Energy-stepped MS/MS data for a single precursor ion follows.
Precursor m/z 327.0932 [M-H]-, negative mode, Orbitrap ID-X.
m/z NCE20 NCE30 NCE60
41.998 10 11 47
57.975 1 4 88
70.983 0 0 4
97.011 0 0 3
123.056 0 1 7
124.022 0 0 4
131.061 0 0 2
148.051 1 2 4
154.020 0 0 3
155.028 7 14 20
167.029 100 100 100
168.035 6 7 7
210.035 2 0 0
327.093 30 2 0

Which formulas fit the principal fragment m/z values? 167.029 C7H7N2OS-, 155.028 C6H7N2OS-, 41.998 CNO-. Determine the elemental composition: C16H16N4O2S. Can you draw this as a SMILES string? c1(-c2noc(CSc3nc(=O)c(C)c(C)[nH]3)n2)ccc(C)cc1.
